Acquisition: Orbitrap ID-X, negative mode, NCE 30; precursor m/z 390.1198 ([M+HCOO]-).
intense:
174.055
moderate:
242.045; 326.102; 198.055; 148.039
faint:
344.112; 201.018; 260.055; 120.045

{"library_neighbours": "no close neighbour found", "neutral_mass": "345.1212", "formula": "C18H19NO6", "precursor_ion": "C19H20NO8-"}
